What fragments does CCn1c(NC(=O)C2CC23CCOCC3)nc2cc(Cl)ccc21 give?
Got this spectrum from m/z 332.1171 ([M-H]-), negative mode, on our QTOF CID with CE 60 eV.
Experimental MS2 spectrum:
major, over 30%: m/z 166.018
moderate, 5 to 30%: m/z 130.041, 165.009, 191.997
CCS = 193.2
